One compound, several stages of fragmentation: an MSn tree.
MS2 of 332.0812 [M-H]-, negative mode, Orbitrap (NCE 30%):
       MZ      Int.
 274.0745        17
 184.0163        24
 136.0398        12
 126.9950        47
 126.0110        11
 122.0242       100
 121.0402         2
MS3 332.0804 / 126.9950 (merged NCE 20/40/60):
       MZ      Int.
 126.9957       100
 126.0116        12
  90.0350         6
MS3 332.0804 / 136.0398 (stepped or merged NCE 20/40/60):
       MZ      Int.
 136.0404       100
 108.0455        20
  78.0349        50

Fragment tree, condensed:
C16H15ClN3O3-, minus C10H11N3O2 gives C6H4ClO-
1. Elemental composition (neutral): C16H16ClN3O3
2. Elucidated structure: O=C(COc1ccccc1Cl)NCCNC(=O)c1cccnc1
3. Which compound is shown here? N-{2-[2-(2-Chloro-phenoxy)-acetylamino]-ethyl}-nicotinamide
